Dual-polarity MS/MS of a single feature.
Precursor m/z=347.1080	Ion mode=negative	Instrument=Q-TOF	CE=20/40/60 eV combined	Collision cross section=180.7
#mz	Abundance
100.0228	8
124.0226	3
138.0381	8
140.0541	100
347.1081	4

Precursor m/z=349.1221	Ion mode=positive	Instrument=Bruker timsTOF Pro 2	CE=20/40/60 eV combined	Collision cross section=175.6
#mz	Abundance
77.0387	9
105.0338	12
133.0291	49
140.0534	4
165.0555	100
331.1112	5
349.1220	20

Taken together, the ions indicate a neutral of 348.1153 from 347.1080 as [M-H]-, 348.1148 from 349.1221 as [M+H]+.
FORMULA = C17H20N2O4S
FRAGMENTS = from the [M+H]+ precursor, 331.1112 C17H19N2O3S+, 165.0555 C9H9O3+, 133.0291 C8H5O2+, 105.0338 C7H5O+, 77.0387 C6H5+
SMILES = COc1ccc(CNC(=O)Cc2csc(C(C)C)n2)cc1C(=O)O
